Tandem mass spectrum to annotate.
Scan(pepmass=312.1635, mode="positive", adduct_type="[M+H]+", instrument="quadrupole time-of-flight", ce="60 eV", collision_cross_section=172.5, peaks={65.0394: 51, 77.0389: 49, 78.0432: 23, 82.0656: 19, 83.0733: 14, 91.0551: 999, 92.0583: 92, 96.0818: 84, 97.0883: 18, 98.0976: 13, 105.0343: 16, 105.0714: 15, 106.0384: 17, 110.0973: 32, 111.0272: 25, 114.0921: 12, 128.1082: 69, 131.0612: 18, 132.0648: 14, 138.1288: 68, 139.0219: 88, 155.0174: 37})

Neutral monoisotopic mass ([M+H]+): 312.1635 - 1.0073 = 311.1562 Da
Only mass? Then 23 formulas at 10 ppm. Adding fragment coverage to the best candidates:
C14H19F2N5O +1.5 ppm, 84%
C16H25NO3S +2.3 ppm, 89%
C17H18FN5 +5.1 ppm, 78%
C14H22FN5S -5.7 ppm, 77%
C16H22FNO4 +9.4 ppm, 80%
The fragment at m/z 111.0272 argues against C14H19F2N5O, since only C16H25NO3S gives a fit, namely C6H7S+.
best_formula=C16H25NO3S ppm_error=+2.3 rdbe=5
Interpreting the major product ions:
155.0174 C7H7O2S+, loss of C9H19NO
139.0219 C7H7OS+, loss of C9H19NO2
138.1288 C9H16N+, loss of C7H10O3S
128.1082 C7H14NO+, loss of C9H12O2S
110.0973 C7H12N+, loss of C9H14O3S
96.0818 C6H10N+, loss of C10H16O3S
91.0551 C7H7+, loss of C9H19NO3S
77.0389 C6H5+, loss of C10H21NO3S; phenyl
65.0394 C5H5+, loss of C11H21NO3S
What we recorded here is 4-methyl-1-[3-(4-methylbenzenesulfonyl)propyl]piperidin-3-ol, with formula C16H25NO3S and SMILES Cc1ccc(S(=O)(=O)CCCN2CCC(C)C(O)C2)cc1.
